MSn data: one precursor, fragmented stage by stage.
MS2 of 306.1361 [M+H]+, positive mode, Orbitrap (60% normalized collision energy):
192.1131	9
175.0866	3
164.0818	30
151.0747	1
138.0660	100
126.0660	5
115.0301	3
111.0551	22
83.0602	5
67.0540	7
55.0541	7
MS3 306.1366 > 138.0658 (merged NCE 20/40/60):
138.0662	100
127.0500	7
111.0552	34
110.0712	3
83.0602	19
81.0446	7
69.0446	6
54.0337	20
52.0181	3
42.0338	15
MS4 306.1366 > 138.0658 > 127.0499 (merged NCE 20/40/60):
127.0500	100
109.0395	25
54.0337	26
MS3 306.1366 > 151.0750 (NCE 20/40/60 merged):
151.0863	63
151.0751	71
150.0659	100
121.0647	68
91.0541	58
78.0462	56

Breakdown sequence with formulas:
C14H17FN5O2+ -(C8H9FN2O)-> C6H8N3O+
- What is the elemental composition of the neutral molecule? C14H16FN5O2
- What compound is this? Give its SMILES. Cn1ccnc(N2CCC(Oc3ncc(F)cn3)CC2)c1=O
